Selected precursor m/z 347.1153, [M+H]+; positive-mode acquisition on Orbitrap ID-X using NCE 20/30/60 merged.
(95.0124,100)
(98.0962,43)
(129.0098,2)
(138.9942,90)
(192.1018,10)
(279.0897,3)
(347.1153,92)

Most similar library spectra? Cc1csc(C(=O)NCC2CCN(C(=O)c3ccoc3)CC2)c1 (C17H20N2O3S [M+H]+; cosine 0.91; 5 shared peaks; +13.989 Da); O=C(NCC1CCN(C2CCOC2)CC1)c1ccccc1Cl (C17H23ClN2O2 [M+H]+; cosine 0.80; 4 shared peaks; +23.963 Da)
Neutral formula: C18H19ClN2O3
Major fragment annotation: 138.9942 C7H4ClO+; 98.0962 C6H12N+; 95.0124 C5H3O2+
Annotation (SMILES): O=C(NCC1CCN(C(=O)c2ccoc2)CC1)c1ccccc1Cl
